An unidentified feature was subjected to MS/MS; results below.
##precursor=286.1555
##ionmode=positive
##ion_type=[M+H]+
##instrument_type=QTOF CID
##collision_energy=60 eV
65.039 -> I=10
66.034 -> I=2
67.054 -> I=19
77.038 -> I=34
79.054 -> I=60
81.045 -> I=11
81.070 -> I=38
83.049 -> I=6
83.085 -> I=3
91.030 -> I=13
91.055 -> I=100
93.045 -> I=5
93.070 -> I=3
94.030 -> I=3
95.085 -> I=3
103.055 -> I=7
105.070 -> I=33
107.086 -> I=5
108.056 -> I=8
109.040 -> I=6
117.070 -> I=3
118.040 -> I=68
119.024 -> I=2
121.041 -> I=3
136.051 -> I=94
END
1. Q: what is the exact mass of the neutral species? 285.1477
2. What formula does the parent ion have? C16H20N3O2+
3. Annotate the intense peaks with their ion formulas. 136.051 C6H6N3O+, 118.040 C6H4N3+, 91.030 C5H3N2+, 81.070 C6H9+, 81.045 C4H5N2+, 79.054 C6H7+, 67.054 C5H7+, 65.039 C5H5+
4. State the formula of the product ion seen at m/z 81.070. C6H9+
5. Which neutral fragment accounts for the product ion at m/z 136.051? C10H14O
6. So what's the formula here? C16H19N3O2
7. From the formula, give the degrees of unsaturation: 9
8. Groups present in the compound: pyridine
9. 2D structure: O=c1[nH]cccc1-c1noc(C2CC2C2CCCCC2)n1
